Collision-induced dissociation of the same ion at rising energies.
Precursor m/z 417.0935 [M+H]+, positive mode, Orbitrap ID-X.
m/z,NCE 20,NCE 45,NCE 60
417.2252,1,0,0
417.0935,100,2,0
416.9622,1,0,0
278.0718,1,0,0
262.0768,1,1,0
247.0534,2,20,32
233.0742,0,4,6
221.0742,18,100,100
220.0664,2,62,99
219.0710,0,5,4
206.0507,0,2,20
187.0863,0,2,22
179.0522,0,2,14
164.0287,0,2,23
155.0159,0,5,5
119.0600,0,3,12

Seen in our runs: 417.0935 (C20H21N2O4S2+) tops the low-energy scan, 221.0742 (C11H13N2OS+) tops the high-energy scan.
Which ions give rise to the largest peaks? 247.0534 C12H11N2O2S+; 221.0742 C11H13N2OS+; 220.0664 C11H12N2OS+; 206.0507 C10H10N2OS+
Write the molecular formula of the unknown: C20H20N2O4S2
Suggested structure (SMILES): COc1ccc(-c2nc(NC(=O)CS(=O)(=O)c3ccc(C)cc3)sc2C)cc1
